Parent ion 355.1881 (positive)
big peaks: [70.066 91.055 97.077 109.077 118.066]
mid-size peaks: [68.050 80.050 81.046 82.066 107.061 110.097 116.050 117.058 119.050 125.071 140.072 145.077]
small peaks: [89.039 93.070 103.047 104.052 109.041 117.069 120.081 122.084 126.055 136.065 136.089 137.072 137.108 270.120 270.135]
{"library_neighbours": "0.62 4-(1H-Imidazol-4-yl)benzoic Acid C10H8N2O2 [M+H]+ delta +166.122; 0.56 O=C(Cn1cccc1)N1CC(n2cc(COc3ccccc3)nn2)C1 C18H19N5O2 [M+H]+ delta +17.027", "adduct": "[M+H]+", "neutral_mass": "354.1804", "formula": "C18H22N6O2", "precursor_ion": "C18H23N6O2+", "fragments": "118.066 C8H8N+, 91.055 C7H7+, 70.066 C4H8N+", "groups": "amide; benzene ring; pyrrolidine", "smiles": "Cc1ccc(-c2nnn(CC(=O)N3CCCC3C(=O)NC3CC3)n2)cc1", "instrument": "Bruker timsTOF Pro 2", "collision_energy": "60 eV", "ccs": "189.8"}
